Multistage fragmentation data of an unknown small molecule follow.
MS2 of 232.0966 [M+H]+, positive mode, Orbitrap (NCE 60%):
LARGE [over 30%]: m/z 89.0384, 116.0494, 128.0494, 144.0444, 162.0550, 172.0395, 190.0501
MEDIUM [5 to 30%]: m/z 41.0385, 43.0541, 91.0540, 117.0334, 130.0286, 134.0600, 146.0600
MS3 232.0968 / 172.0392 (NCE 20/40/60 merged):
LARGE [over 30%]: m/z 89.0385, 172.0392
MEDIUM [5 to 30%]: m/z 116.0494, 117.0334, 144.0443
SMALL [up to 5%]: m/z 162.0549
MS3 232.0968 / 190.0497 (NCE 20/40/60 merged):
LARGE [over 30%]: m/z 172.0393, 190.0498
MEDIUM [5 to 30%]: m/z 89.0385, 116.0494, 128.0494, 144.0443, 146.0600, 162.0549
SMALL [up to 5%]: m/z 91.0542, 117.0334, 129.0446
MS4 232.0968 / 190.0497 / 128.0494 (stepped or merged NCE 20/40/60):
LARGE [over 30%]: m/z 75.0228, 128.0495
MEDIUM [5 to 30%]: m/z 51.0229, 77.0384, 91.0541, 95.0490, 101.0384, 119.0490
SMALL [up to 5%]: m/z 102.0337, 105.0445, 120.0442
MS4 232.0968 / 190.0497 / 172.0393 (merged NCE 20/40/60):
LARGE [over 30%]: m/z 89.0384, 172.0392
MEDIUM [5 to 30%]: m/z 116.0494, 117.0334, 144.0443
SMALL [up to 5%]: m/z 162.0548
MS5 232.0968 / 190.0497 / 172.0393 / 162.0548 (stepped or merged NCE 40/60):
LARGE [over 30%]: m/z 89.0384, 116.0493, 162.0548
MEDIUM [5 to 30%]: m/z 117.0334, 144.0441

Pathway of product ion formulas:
C13H14NO3+, minus C3H8O gives C10H6NO2+
C13H14NO3+, minus C3H6 gives C10H8NO3+, minus CH2O3 gives C9H6N+
C13H14NO3+, minus C3H6 gives C10H8NO3+, minus H2O gives C10H6NO2+
What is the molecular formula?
C13H13NO3
Top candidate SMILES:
CC(C)n1cc(C(=O)O)c2ccccc2c1=O
